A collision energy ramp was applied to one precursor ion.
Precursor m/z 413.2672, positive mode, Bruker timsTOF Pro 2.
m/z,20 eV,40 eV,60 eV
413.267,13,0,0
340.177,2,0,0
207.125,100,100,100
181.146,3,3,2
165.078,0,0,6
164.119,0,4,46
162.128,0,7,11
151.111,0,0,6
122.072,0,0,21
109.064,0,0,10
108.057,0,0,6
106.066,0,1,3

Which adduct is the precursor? [M+H]+
Main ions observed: 207.125 C10H15N4O+; 164.119 C9H14N3+; 162.128 C11H16N+; 122.072 C6H8N3+
Write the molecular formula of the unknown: C22H32N6O2
What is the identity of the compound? N,N-diethyl-2-phenyl-2-{[(2-{5H,6H,7H,8H,9H-[1,2,4]triazolo[4,3-a]azepin-3-yl}ethyl)carbamoyl]amino}acetamide
SMILES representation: CCN(CC)C(=O)C(NC(=O)NCCc1nnc2n1CCCCC2)c1ccccc1
